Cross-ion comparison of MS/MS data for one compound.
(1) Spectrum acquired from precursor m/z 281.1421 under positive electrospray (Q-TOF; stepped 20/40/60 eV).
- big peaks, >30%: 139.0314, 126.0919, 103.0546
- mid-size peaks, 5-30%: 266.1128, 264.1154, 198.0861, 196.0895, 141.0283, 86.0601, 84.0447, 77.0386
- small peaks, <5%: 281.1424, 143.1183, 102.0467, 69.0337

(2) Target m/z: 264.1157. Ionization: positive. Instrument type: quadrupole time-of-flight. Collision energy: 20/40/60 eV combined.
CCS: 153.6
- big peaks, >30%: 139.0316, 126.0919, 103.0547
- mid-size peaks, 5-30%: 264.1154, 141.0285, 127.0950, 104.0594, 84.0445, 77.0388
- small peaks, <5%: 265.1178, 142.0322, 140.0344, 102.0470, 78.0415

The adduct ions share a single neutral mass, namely 280.1348 from 281.1421 as [M+H]+; 280.1350 from 264.1157 as [M+H-NH3]+.
What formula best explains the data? C15H21ClN2O. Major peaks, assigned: from the [M+H]+ precursor, 264.1154 C15H19ClNO+; 139.0314 C8H8Cl+; 126.0919 C7H12NO+; 103.0546 C8H7+; 77.0386 C6H5+. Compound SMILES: Clc1ccccc1C(C)N(C(=O)CCCN)C1CC1. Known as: 4-amino-N-[1-(2-chlorophenyl)ethyl]-N-cyclopropylbutanamide.
